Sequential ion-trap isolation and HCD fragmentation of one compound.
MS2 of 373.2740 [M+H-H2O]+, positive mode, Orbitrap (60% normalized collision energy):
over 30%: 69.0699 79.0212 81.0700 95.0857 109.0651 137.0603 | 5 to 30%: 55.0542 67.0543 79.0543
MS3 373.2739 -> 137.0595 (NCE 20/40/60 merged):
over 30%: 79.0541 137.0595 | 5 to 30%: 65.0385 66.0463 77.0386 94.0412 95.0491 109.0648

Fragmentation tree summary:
C24H37O3+ -(C16H28O)-> C8H9O2+
{"formula": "C24H38O4", "np_class": "Terpenoids > Meroterpenoids > Prenyl quinone meroterpenoids", "smiles": "COC1=C(OC)C(O)C(CC=C(C)CCC=C(C)CCC=C(C)C)C(C)C1=O", "name": "antroquinonol", "main_family": "Polyporaceae"}
